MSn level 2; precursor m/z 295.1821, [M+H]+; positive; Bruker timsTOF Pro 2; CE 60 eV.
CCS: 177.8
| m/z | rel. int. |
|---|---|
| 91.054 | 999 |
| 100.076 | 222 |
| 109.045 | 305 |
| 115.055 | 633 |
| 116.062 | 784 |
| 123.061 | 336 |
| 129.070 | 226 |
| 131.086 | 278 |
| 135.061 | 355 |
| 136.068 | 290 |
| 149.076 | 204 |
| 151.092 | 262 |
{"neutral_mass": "294.1744", "precursor_ion": "C16H24FN2O2+", "fragments": "135.061 C9H8F+; 123.061 C8H8F+; 116.062 C9H8+; 109.045 C7H6F+; 91.054 C7H7+", "formula": "C16H23FN2O2", "rdbe": "6", "groups": "amide; benzene ring; aryl fluoride", "smiles": "CNC(=O)CCCC(=O)NC(C)c1cc(C)c(F)c(C)c1", "name": "N'-[1-(4-fluoro-3,5-dimethylphenyl)ethyl]-N-methylpentanediamide"}
